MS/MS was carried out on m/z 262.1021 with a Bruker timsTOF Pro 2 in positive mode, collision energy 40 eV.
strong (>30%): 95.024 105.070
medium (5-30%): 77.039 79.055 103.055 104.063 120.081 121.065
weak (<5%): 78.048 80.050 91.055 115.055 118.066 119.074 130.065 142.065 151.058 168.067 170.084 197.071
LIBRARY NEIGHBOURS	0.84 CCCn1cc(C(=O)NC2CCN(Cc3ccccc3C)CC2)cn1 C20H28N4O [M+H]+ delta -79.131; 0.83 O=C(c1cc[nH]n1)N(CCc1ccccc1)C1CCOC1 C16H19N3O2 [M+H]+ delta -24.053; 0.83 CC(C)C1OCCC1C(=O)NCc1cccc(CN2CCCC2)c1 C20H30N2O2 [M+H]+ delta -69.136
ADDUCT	[M+H]+
FORMULA	C13H15N3OS
DIAGNOSTIC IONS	77.039 = phenyl
GROUPS	amide; thioether; benzene ring; pyrazole
SMILES	CSCc1cccc(CNC(=O)c2cc[nH]n2)c1
